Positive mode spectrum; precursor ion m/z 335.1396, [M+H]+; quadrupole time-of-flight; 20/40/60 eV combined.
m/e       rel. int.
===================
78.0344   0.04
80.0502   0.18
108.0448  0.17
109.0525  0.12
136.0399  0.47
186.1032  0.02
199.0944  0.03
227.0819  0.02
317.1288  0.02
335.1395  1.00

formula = C20H18N2O3
rdbe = 13
smiles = N(C(=O)c1ccn(C)c(=O)c1)c1ccccc1Oc1ccc(C)cc1
